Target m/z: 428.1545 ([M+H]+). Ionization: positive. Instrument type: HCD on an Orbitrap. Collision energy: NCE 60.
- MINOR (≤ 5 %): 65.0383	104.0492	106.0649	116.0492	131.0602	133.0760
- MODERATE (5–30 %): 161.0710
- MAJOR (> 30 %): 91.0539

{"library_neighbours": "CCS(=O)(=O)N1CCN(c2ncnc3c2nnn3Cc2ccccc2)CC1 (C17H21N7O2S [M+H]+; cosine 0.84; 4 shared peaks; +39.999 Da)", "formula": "C24H21N5OS", "smiles": "Cc1[nH]c(=O)c(C#N)c(C)c1CSc1nnc(-c2ccccc2)n1Cc1ccccc1"}
